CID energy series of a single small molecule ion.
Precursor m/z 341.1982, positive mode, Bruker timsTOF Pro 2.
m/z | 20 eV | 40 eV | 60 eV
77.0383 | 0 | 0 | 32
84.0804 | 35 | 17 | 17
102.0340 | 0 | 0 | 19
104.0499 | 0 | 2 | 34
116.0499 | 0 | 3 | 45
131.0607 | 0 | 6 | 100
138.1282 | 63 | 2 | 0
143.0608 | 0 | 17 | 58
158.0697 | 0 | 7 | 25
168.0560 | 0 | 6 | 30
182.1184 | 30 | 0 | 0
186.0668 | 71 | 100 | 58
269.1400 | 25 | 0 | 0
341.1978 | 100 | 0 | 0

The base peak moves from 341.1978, C19H25N4O2+, at the lowest energy to 131.0607, C8H7N2+, at the highest.
adduct: [M+H]+
formula: C19H24N4O2
smiles: O=C(Nc1cnn(-c2ccccc2)c1)N1CCC(OC2CCC2)CC1
